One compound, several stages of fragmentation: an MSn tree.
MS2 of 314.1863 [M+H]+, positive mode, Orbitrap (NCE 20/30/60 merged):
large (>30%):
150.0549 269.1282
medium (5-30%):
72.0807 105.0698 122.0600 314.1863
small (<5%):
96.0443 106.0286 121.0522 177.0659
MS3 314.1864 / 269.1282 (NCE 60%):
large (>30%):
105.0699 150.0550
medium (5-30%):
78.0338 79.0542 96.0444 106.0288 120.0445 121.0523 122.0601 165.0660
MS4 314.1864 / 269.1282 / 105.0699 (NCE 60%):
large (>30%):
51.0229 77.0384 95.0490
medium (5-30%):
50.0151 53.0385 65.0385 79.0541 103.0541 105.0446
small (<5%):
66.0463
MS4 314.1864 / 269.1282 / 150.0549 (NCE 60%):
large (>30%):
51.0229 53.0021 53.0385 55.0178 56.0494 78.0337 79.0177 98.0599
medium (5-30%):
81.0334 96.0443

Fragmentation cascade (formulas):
C18H24N3O2+, minus C2H7N gives C16H17N2O2+, minus C8H8N2O2 gives C8H9+
C18H24N3O2+, minus C2H7N gives C16H17N2O2+, minus C8H9N gives C8H8NO2+
- What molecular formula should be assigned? C18H23N3O2
- Give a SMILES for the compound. Cc1cccc(CNC(=O)c2ccc(=O)n(CCN(C)C)c2)c1
- Best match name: 1-[2-(DIMETHYLAMINO)ETHYL]-N-[(3-METHYLPHENYL)METHYL]-6-OXO-1,6-DIHYDROPYRIDINE-3-CARBOXAMIDE
